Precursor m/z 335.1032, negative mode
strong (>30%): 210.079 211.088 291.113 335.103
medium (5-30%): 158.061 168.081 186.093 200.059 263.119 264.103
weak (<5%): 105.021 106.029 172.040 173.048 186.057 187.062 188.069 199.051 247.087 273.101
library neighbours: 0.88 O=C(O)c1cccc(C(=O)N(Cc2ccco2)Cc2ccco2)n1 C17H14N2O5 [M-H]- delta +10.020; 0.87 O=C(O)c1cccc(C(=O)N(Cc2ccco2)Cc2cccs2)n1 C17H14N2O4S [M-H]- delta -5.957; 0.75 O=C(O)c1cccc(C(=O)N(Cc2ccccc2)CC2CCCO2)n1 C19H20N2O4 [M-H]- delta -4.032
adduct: [M-H]-
neutral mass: 336.1110
formula: C19H16N2O4
fragments: 291.113 C18H15N2O2-; 263.119 C17H15N2O-; 211.088 C13H11N2O-; 200.059 C11H8N2O2-; 186.093 C12H12NO-; 168.081 C12H10N-; 106.029 C6H4NO-
smiles: O=C(O)c1cccc(C(=O)N(Cc2ccccc2)Cc2ccco2)n1
instrument: Bruker timsTOF Pro 2
collision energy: 20 eV
ccs: 195.2
